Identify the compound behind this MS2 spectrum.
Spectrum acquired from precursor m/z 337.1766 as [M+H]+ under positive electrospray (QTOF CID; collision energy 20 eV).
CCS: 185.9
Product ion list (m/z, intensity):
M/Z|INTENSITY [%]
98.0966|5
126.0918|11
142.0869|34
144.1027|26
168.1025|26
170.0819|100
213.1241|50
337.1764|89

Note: [M+H]+ assumed; M = 337.1766 - 1.0073 = 336.1693 Da.
Even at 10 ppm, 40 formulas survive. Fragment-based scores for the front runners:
C10H24N8O3S +0.3 ppm, 100%
C14H25FN2O6 -1.0 ppm, 100%
C17H24N2O5 +2.4 ppm, 100%
C12H25ClN6O3 +4.9 ppm, 100%
Candidate C17H24N2O5 preferred (+2.4 ppm, RDBE 7); candidates such as C10H24N8O3S achieve the same coverage only with more heteroatom kinds.
Main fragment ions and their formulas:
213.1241 C10H17N2O3+, loss of C7H8O2
170.0819 C8H12NO3+, loss of C9H13NO2
168.1025 C9H14NO2+, loss of C8H11NO3
144.1027 C7H14NO2+, loss of C10H11NO3
142.0869 C7H12NO2+, loss of C10H13NO3
126.0918 C7H12NO+, loss of C10H13NO4
98.0966 C6H12N+, loss of C11H13NO5
Fragment-to-structure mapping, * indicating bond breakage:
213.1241 *CCNC(=O)N1CCC(C)(C(=O)O)CC1
170.0819 *C(=O)N1CCC(C)(C(=O)O)CC1
168.1025 *NCCOc1ccc(OC)cc1
144.1027 *N1CCC(C)(C(=O)O)CC1
Conclusion: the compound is COc1ccc(OCCNC(=O)N2CCC(C)(C(=O)O)CC2)cc1, formula C17H24N2O5.
